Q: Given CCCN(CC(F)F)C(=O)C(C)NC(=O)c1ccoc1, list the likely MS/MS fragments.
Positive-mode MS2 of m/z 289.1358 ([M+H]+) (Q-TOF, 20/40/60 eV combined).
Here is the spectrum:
82.0456 <3>, 95.0135 <100>, 124.0935 <19>, 138.0557 <31>, 166.0504 <14>
Collision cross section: 161.4
